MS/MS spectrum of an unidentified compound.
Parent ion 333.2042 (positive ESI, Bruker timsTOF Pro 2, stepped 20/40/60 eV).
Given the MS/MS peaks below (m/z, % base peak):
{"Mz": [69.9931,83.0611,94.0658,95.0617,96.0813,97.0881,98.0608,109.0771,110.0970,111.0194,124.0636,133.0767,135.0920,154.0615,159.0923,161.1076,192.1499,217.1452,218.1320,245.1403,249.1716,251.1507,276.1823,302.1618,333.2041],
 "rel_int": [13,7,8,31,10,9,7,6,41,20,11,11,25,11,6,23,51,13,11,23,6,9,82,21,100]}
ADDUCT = [M+H]+
FORMULA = C16H24N6O2
SMILES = Cc1nonc1C(=O)N(C)CC1CCCN(C)C1c1ccnn1C
